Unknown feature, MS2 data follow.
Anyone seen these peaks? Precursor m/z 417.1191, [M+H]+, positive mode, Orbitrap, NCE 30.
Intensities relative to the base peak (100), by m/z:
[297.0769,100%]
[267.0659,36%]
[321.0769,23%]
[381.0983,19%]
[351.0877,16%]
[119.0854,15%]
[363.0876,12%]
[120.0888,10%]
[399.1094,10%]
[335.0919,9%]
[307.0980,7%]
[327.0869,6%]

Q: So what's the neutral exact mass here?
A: 416.1107
Q: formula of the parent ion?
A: C21H21O9+
Q: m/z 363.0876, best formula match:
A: C21H15O6+
Q: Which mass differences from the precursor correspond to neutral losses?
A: H2O (water) to 399.1094, H4O2 (two waters) to 381.0983
Q: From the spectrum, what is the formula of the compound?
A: C21H20O9
Q: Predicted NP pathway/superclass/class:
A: Shikimates and Phenylpropanoids > Isoflavonoids
Q: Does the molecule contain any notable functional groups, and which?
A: phenol, alcohol, benzene ring
Q: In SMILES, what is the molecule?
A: C1(O)C(CO)OC(c2c(O)ccc3c(=O)c(-c4ccc(O)cc4)coc23)C(O)C1O
Q: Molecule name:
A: Puerarin
